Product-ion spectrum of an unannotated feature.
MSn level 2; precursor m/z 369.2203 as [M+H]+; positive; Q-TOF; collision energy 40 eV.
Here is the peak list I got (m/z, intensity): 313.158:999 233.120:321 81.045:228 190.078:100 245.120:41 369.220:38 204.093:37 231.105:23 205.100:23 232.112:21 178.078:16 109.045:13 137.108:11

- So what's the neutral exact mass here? 368.2125
- Elemental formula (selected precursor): C20H26FN6+
- Predicted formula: C20H25FN6
- Proposed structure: CC(C)(C)n1cc(CN2CCn3c(Cc4ccccc4F)nnc3C2)cn1
